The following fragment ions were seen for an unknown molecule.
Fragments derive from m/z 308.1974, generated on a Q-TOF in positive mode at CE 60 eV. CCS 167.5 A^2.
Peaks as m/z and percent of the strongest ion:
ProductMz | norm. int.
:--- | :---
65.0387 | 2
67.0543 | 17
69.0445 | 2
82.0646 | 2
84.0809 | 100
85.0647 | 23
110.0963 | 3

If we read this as [M+H]+, the neutral should be 308.1974 - 1.0073 = 307.1901 Da.
Got 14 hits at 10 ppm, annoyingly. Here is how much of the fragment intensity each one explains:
C9H25N9OS -0.5 ppm, 100%
C16H25N3O3 +1.7 ppm, 100%
C14H27F2N3S +2.4 ppm, 100%
C10H26N7O2P +5.1 ppm, 100%
C14H22FN7 -6.3 ppm, 100%
Coverage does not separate C16H25N3O3 from C14H22FN7; the formula is C16H25N3O3 (+1.7 ppm, RDBE 6).
Working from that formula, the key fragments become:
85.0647 C5H9O+, loss of C11H17N3O2
84.0809 C5H10N+, loss of C11H16N2O3; tetrahydropyridinium (piperidine type)
67.0543 C5H7+, loss of C11H19N3O3
Best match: 1-[3-(1H-imidazol-1-yl)piperidin-1-yl]-2-[(oxolan-2-yl)methoxy]propan-1-one (C16H25N3O3), SMILES CC(OCC1CCCO1)C(=O)N1CCCC(n2ccnc2)C1
